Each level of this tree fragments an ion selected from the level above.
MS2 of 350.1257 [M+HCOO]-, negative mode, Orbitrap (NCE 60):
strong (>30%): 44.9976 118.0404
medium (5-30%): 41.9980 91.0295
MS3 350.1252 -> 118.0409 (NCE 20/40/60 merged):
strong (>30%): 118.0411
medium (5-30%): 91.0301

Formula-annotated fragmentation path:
C18H16N5O3- -(C12H12N2O3)-> C6H4N3-
Formula: C17H15N5O
Smiles: O=C(NCCc1c[nH]c2ccccc12)c1ccc2nccn2n1
